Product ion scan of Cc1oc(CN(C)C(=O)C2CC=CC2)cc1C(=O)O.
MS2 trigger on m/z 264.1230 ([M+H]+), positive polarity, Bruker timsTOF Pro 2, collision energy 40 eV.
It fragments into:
1) 121.029 (100)
2) 139.039 (100)
3) 79.018 (13)
4) 93.034 (10)
5) 126.092 (3)
